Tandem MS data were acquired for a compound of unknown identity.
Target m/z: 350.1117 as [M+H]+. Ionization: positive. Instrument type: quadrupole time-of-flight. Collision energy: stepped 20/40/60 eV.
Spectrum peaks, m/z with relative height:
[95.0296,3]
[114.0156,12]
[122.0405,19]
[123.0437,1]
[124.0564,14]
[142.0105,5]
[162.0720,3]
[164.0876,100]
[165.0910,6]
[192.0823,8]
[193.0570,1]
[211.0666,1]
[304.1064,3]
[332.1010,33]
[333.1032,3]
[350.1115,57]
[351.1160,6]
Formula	C17H14F3N3O2
Smiles	O=C(NC1CCCN(c2ccccc2F)C1=O)c1ncc(F)cc1F
Name	3,5-difluoro-N-[1-(2-fluorophenyl)-2-oxopiperidin-3-yl]pyridine-2-carboxamide
